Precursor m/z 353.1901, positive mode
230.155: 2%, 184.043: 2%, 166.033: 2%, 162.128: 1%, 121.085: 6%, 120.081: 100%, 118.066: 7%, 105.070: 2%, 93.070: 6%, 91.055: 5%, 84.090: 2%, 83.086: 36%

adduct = [M+H]+
formula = C18H28N2O3S
fragments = 120.081 C8H10N+, 118.066 C8H8N+, 93.070 C7H9+, 91.055 C7H7+, 83.086 C6H11+
smiles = CC(C)NS(=O)(=O)Cc1ccccc1CNC(=O)C1CCCCC1
instrument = Bruker timsTOF Pro 2
collision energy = 40 eV
ccs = 184.5
